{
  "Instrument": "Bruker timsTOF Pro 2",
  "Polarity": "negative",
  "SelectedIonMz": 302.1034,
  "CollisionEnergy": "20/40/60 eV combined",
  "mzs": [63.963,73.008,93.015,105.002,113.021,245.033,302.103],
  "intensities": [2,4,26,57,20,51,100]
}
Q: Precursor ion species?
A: [M-H]-
Q: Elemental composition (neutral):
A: C14H19F2NO2S
Q: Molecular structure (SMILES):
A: CC(C)(C)C(NS(=O)(=O)C1CC1)c1ccc(F)cc1F
